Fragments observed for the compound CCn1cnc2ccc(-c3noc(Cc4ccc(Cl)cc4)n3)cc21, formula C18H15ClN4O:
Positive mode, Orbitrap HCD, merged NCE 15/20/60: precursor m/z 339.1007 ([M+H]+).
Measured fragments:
125.015  0.07
132.056  0.02
144.056  0.15
159.066  0.16
160.050  0.12
172.087  0.24
187.098  0.14
188.082  0.16
311.069  0.03
339.100  1.00
